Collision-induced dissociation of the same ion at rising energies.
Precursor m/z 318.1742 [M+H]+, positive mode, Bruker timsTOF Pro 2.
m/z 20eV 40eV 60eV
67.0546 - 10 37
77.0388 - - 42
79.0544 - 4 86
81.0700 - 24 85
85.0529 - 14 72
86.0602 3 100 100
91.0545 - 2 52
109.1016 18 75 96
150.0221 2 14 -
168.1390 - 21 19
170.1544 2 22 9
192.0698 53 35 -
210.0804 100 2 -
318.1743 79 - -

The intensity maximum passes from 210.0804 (C7H16NO4S+) at low energy to 86.0602 (C4H8NO+) at high energy.
1. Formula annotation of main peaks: 210.0804 C7H16NO4S+; 192.0698 C7H14NO3S+; 170.1544 C10H20NO+; 168.1390 C10H18NO+; 150.0221 C4H8NO3S+; 109.1016 C8H13+; 91.0545 C7H7+; 86.0602 C4H8NO+
2. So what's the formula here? C15H27NO4S
3. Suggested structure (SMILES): CC(C)S(=O)(=O)CC(=O)N1CCOC2(CCCCCC2)C1
